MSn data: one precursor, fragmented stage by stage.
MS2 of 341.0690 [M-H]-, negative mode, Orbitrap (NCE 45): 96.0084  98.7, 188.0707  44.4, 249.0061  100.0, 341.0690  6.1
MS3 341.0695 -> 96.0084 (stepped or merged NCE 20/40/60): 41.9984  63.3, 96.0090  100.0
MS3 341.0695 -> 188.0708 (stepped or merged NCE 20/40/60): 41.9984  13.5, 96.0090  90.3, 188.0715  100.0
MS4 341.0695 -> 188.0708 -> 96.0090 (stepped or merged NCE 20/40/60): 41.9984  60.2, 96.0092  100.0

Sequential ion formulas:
C18H14ClN2O3- -(C14H12ClNO)-> C4H2NO2-
C18H14ClN2O3- -(C7H4ClNO)-> C11H10NO2- -(C7H8)-> C4H2NO2-
FORMULA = C18H15ClN2O3
SMILES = O=C(NN1C(=O)C2C3C=CC(C4CC34)C2C1=O)c1ccc(Cl)cc1
